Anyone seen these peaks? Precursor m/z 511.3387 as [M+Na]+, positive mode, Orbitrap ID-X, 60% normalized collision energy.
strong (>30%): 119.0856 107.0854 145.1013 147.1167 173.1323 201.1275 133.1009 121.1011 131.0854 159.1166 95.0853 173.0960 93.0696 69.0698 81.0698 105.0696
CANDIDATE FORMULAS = C24H41FN10 (-1.0 ppm), C30H48O5 (-1.4 ppm), C28H47F3O3 (+3.6 ppm); 25 CHNOPSFCl formulas within 5 ppm
FORMULA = C30H48O5
FRAGMENTS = 173.1323 C13H17+, 147.1167 C11H15+, 145.1013 C11H13+, 119.0856 C9H11+, 107.0854 C8H11+
CLASS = Lipids and lipid-like molecules > Prenol lipids > Triterpenoids
NAME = alisol F
SMILES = O=C1CCC2(C)C(CCC3(C)C2C(O)CC2=C4C(C)CC(C(O)C(C)(C)O)OC4CC23C)C1(C)C
